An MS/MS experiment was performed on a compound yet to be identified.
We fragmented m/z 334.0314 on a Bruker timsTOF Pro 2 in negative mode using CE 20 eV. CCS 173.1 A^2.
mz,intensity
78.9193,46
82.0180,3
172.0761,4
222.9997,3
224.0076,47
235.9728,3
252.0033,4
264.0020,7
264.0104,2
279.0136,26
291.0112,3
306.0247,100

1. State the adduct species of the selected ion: [M-H]-
2. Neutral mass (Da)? 335.0382
3. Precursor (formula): C13H13BrN5O-
4. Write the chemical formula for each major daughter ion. 264.0020 C12H11BrNO-; 252.0033 C11H11BrNO-; 224.0076 C10H11BrN-; 172.0761 C11H10NO-; 78.9193 Br-
5. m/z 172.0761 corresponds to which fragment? C11H10NO-
6. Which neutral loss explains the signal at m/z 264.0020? CH2N4
7. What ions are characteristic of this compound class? 78.9193 = bromide
8. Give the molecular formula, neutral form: C13H14BrN5O
9. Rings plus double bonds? 9
10. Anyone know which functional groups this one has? amide; benzene ring; aryl bromide
11. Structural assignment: Cc1cc(Br)c2c(c1)CN(C(=O)Cn1cnnn1)CC2
